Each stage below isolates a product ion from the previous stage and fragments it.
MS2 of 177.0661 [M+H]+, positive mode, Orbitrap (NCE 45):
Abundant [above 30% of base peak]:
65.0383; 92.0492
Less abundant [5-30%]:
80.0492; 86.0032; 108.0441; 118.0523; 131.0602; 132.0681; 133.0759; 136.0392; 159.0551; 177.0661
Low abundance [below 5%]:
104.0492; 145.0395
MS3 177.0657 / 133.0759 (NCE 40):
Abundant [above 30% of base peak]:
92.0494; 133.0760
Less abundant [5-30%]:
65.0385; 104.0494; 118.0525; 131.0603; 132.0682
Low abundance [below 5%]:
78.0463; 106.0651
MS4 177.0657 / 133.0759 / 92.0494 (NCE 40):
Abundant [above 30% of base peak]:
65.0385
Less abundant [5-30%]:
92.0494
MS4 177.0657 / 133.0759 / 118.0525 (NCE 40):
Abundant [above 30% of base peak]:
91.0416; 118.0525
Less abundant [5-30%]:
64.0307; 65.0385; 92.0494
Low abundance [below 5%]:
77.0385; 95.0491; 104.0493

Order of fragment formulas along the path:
C9H9N2O2+, minus CO2 gives C8H9N2+, minus C2H3N gives C6H6N+
C9H9N2O2+, minus CO2 gives C8H9N2+, minus CH3 gives C7H6N2+
- What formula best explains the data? C9H8N2O2
- SMILES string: Cc1[nH]nc2ccc(C(=O)O)cc12
- Which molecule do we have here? 3-Methyl-1H-indazole-5-carboxylic acid
